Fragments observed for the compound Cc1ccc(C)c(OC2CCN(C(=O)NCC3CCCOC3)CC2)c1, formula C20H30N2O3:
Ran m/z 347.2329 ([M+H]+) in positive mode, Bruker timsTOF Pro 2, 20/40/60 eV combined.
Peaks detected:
1) 347.2346 100
2) 232.1342 31
3) 105.0706 22
4) 206.1548 19
5) 135.0813 18
6) 84.0816 12
7) 204.1028 9
8) 161.0970 7
9) 110.0609 7
10) 188.1443 4
11) 79.0552 4
12) 121.0656 4
13) 77.0394 4
14) 103.0550 3
15) 107.0861 3
16) 123.0811 3
Ion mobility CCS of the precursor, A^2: 191.7
